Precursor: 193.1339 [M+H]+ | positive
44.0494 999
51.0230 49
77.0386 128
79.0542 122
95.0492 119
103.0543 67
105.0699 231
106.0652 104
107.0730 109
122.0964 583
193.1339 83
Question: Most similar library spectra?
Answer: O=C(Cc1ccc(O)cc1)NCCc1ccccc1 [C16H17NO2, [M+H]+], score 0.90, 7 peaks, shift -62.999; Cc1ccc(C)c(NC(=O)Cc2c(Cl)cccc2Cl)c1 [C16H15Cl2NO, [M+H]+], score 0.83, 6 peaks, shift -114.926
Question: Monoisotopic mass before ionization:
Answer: 192.1263
Question: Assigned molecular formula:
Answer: C11H16N2O
Question: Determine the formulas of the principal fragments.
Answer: 122.0964 C8H12N+, 107.0730 C7H9N+, 105.0699 C8H9+, 77.0386 C6H5+, 44.0494 C2H6N+
Question: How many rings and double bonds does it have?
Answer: 5
Question: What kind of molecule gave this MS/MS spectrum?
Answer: Benzenoids > Benzene and substituted derivatives > Xylenes
Question: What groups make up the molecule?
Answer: amide; primary amine; benzene ring
Question: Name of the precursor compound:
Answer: tocainide
Question: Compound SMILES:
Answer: Cc1cccc(C)c1NC(=O)C(C)N
Question: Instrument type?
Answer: Orbitrap ID-X, MSn scans merged into one pseudo-MS2
Question: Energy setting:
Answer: stepped or merged NCE 15/20/40/60
